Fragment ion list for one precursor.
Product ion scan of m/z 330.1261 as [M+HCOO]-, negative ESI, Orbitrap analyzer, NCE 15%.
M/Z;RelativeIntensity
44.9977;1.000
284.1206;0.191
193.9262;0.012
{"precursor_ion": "C17H17FN3O3-", "formula": "C16H16FN3O", "smiles": "Cc1cc(CNC(=O)C2CC2c2ccc(F)cc2)ncn1"}
